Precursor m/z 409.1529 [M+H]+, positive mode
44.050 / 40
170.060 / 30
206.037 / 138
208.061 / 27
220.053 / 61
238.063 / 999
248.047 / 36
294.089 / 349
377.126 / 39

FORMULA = C20H25ClN2O5
INSTRUMENT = Orbitrap ID-X
COLLISION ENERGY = NCE 20
